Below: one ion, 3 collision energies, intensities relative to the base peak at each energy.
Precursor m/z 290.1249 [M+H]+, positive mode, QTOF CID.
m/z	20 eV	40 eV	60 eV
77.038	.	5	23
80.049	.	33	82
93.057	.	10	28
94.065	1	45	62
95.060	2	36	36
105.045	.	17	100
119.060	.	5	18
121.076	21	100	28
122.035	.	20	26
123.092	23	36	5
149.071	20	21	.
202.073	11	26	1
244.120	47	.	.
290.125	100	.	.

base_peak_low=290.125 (C13H16N5O3+); base_peak_high=105.045 (C6H5N2+)
- Label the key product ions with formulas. 244.120 C12H14N5O+, 202.073 C9H8N5O+, 149.071 C8H9N2O+, 123.092 C7H11N2+, 122.035 C5H4N3O+, 121.076 C7H9N2+, 119.060 C7H7N2+, 105.045 C6H5N2+
- Identify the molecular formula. C13H15N5O3
- Please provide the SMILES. Cn1ncc(C2CC2)c1C(=O)Nc1cnn(CC(=O)O)c1
